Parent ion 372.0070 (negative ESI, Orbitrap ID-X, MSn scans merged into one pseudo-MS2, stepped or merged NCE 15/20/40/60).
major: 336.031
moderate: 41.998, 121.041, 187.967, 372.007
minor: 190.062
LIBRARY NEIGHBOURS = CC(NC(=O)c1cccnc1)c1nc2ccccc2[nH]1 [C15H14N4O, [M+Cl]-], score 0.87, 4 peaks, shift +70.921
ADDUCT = [M+Cl]-
FORMULA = C15H13Cl2N3O2
DIAGNOSTIC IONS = 41.998 = cyanate
SMILES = O=C(NCCNC(=O)c1ccc(Cl)c(Cl)c1)c1ccncc1
